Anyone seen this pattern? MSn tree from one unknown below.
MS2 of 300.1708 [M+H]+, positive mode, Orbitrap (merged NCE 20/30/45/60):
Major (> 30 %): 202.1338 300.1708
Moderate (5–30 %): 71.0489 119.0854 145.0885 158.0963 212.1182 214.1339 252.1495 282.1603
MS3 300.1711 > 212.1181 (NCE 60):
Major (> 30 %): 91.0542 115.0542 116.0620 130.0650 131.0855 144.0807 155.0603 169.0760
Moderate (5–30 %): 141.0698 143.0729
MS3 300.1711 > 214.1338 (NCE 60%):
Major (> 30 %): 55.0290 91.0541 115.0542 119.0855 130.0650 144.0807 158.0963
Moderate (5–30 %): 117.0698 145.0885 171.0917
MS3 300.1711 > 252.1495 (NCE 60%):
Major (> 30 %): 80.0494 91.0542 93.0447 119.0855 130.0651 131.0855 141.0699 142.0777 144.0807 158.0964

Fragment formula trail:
C17H22N3O2+ -(C4H8O2)-> C13H14N3+
C17H22N3O2+ -(C4H6O2)-> C13H16N3+
C17H22N3O2+ -(CH4O2)-> C16H18N3+
1. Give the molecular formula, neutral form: C17H21N3O2
2. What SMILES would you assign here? Cc1cc(C)c(-c2cc(NC(=O)C3CCOC3)n[nH]2)cc1C
